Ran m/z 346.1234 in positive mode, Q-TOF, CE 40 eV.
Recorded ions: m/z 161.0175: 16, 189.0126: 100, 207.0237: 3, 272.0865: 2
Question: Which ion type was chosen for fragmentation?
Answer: [M+H]+
Question: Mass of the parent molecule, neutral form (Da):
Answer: 345.1147
Question: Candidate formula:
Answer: C17H19N3O3S
Question: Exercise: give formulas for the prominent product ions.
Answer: 189.0126 C9H5N2OS+, 161.0175 C8H5N2S+
Question: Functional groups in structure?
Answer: ester; amide; pyridine; pyrrolidine; thiazole
Question: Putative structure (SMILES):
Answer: CCOC(=O)C1(C)CCCN1C(=O)c1csc(-c2ccccn2)n1
